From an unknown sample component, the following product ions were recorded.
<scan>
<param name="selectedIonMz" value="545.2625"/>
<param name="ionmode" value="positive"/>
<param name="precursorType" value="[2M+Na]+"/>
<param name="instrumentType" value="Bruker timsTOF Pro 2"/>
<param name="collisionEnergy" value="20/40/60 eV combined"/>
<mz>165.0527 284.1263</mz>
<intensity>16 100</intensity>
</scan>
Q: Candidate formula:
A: C15H19NO3
Q: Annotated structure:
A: CC(C)(CC(=O)O)CC(=O)N1CCc2ccccc21
